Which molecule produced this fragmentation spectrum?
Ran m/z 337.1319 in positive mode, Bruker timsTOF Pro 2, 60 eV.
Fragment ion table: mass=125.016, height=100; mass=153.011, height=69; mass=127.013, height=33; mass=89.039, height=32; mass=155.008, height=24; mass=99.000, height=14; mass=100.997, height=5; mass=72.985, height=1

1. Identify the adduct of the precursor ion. [M+H]+
2. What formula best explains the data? C17H21ClN2O3
3. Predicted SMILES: CC(=O)N1CCOC2CCN(C(=O)c3ccc(C)cc3Cl)CC21
